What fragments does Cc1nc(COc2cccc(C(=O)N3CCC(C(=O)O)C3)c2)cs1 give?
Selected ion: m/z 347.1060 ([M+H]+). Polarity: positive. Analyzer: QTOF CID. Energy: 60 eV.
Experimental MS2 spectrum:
70.9951 100
112.0218 74
91.0540 13
163.0217 10
121.0283 10
135.0262 9
147.0443 8
93.0332 6
114.0175 6
72.9907 5
176.0529 3
